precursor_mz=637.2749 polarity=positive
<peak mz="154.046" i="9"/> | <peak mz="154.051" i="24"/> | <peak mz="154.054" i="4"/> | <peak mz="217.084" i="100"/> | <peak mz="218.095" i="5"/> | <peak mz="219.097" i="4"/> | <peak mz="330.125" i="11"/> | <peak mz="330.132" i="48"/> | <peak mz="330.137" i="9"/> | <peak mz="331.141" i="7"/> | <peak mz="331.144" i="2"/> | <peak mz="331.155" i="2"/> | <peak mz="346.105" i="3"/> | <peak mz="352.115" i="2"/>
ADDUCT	[2M+Na]+
FORMULA	C16H21NO5
PRECURSOR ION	C32H42N2NaO10+
FRAGMENTS	330.132 C16H21NNaO5+; 154.051 C7H8NO3+; 154.046 C5H9NNaO3+
GROUPS	carboxylic acid, amide, benzene ring, morpholine
SMILES	CCOc1ccc(CCC(=O)N2CCOCC2C(=O)O)cc1
INSTRUMENT	Bruker timsTOF Pro 2
COLLISION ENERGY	60 eV
CCS	229.9
